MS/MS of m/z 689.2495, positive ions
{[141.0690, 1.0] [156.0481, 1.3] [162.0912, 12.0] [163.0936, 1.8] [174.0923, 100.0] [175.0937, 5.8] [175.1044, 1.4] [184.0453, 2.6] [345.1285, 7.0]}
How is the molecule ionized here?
[2M+H]+
Neutral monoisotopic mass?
344.1195
Neutral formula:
C18H20N2O3S
Give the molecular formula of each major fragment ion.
174.0923 C11H12NO+, 162.0912 C10H12NO+
Detected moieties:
amide, lactam, thioether, benzene ring, furan
Q: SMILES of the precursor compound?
Cc1occc1SCC(=O)NCc1ccc(N2CCCC2=O)cc1
Compound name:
2-[(2-methylfuran-3-yl)sulfanyl]-N-{[4-(2-oxopyrrolidin-1-yl)phenyl]methyl}acetamide
Which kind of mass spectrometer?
Bruker timsTOF Pro 2
Energy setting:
40 eV
Collision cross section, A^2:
252.9
